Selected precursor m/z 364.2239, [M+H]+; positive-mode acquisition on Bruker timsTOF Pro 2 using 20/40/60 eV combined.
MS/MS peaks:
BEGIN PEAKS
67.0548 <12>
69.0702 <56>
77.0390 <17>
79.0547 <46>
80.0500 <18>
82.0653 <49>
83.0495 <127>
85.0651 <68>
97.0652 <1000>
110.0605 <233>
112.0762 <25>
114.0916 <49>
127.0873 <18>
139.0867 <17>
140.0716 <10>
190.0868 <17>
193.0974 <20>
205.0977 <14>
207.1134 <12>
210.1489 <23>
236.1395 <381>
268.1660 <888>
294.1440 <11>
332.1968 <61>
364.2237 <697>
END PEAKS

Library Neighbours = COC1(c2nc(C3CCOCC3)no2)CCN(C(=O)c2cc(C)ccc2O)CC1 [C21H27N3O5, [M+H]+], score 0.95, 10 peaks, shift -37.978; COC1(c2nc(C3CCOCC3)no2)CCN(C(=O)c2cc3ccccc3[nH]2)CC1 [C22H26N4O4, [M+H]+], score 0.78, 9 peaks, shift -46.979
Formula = C19H29N3O4
Fragments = 268.1660 C13H22N3O3+; 236.1395 C12H18N3O2+; 97.0652 C6H9O+
Groups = amide, methoxy, piperidine
Smiles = COC1(c2nc(C3CCOCC3)no2)CCN(C(=O)C2CC2(C)C)CC1
Name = 1-(2,2-dimethylcyclopropanecarbonyl)-4-methoxy-4-[3-(oxan-4-yl)-1,2,4-oxadiazol-5-yl]piperidine
